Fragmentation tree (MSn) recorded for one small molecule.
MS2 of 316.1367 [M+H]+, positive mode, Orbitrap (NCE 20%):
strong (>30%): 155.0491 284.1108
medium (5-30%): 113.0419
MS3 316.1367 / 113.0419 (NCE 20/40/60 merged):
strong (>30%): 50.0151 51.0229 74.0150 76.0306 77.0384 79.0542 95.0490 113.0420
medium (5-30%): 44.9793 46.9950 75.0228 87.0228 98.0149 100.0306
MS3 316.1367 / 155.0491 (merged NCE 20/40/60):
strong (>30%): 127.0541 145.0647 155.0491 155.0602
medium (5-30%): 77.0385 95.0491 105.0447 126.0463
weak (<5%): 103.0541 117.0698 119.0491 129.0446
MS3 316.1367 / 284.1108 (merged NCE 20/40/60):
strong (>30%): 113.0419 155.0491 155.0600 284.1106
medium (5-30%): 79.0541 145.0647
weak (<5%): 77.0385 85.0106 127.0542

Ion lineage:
C18H22NO2S+, minus C12H13NO2 gives C6H9S+
C18H22NO2S+, minus C7H15NOS gives C11H7O+
C18H22NO2S+, minus CH4O gives C17H18NOS+
1. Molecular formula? C18H21NO2S
2. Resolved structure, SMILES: COC1(CNC(=O)c2cccc3ccccc23)CCSCC1
